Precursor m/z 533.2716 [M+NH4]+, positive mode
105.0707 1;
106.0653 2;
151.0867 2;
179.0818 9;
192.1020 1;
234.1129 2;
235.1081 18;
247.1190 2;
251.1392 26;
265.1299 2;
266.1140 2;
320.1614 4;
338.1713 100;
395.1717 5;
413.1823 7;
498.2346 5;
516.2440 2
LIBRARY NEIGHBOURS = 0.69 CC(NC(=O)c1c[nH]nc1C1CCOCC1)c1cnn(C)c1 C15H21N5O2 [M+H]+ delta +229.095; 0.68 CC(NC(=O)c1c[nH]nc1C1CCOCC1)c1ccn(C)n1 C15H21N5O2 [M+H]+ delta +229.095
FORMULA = C25H33N5O7
PRECURSOR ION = C25H37N6O7+
CLASS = Peptidomimetics / Hybrid peptides
SMILES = CCC(NC(=O)CC(NC(=O)C(CO)NC(=O)C(CC)NC(=O)c1ccc[nH]1)c1ccccc1)C(=O)O
NAME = Asterinin D
MAIN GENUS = Aster
INSTRUMENT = Orbitrap ID-X
COLLISION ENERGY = 20% (normalized)
